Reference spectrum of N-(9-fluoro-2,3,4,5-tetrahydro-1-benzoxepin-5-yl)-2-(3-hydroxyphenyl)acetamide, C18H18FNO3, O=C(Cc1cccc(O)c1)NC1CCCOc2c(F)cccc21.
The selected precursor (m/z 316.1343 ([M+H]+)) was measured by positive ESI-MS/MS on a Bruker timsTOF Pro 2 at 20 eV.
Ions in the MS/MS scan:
picco 107.050 int. 8
picco 107.056 int. 3
picco 135.042 int. 4
picco 145.065 int. 10
picco 152.073 int. 39
picco 165.072 int. 100
picco 166.065 int. 4
picco 194.108 int. 3
picco 316.137 int. 3
CCS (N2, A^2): 172.5
